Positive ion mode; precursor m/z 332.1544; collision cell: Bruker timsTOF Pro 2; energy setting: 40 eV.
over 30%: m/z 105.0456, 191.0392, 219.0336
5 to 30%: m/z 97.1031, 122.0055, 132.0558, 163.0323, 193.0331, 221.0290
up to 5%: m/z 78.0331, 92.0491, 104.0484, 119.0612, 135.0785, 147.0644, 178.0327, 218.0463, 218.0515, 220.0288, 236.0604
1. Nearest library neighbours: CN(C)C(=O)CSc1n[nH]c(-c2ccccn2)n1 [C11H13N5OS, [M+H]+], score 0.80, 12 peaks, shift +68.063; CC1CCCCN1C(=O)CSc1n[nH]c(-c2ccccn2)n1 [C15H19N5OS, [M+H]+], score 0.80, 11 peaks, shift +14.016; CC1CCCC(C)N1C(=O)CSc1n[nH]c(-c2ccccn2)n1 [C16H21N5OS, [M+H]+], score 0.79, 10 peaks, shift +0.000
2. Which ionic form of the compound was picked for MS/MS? [M+H]+
3. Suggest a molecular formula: C16H21N5OS
4. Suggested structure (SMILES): CC1CCCCC1NC(=O)CSc1n[nH]c(-c2ccccn2)n1
